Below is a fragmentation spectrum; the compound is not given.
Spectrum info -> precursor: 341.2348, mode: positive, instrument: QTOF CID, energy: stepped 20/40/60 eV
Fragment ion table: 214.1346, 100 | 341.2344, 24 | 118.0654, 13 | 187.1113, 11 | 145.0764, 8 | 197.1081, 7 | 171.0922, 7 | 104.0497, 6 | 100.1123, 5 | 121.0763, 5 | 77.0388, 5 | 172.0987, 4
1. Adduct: [M+H]+
2. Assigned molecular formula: C20H28N4O
3. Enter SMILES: Cc1nn(-c2ccccc2)c(C)c1NC(C)C(=O)N1CCCCCC1
